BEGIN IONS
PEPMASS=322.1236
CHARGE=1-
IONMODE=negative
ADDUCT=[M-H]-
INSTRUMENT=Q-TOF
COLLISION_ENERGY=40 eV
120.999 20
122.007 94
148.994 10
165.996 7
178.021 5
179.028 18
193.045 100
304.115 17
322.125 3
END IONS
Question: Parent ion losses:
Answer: H2O (water) to 304.115
Question: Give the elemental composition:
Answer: C15H21N3O3S
Question: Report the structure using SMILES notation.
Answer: CN(CC(O)CN1CCOCC1)C(=O)c1cc2sccc2[nH]1
